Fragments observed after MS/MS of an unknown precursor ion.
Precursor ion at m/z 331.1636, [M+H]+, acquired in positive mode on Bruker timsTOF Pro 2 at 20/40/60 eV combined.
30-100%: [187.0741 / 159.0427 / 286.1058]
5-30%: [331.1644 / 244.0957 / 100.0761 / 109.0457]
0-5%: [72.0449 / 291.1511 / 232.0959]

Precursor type [M+H]+; M(neutral) = 331.1636 - 1.0073 = 330.1563 Da.
Exam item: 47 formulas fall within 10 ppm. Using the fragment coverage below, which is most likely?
C11H19FN8O3 -0.3 ppm, 100%
C13H22F4N2O3 -1.0 ppm, 100%
C16H21F3N2O2 +2.5 ppm, 100%
C14H18N8O2 +3.2 ppm, 98%
C9H18F4N8O +7.1 ppm, 99%
Fragment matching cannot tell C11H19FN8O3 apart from C16H21F3N2O2; the correct formula is C16H21F3N2O2 (+2.5 ppm, RDBE 6).
Formulas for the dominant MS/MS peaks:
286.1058 C14H15F3NO2+, loss of dimethylamine or ethylamine (C2H7N)
244.0957 C12H13F3NO+, loss of C4H9NO
187.0741 C10H10F3+, loss of C6H12N2O2
100.0761 C5H10NO+, loss of C11H12F3NO
The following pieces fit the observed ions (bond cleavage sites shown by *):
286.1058 *C(=O)CCNC(=O)C(C)(C)c1cccc(C(F)(F)F)c1
244.0957 *CNC(=O)C(C)(C)c1cccc(C(F)(F)F)c1
187.0741 *C(C)(C)c1cccc(C(F)(F)F)c1
100.0761 *CCC(=O)N(C)C
Note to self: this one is CN(C)C(=O)CCNC(=O)C(C)(C)c1cccc(C(F)(F)F)c1, C16H21F3N2O2.
